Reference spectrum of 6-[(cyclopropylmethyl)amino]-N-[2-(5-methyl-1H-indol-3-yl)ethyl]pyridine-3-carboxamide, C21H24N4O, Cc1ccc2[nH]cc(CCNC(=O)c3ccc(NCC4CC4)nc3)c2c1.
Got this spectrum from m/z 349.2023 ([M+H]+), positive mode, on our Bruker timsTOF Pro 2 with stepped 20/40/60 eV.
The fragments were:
93.0449 | 7% (C5H5N2+)
121.0400 | 62% (C6H5N2O+)
133.0399 | 8% (C7H5N2O+)
143.0732 | 12% (C10H9N+)
158.0967 | 24% (C11H12N+)
175.0870 | 100% (C10H11N2O+)
204.1136 | 5% (C11H14N3O+)
349.2029 | 78% (C21H25N4O+)
CCS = 186.8
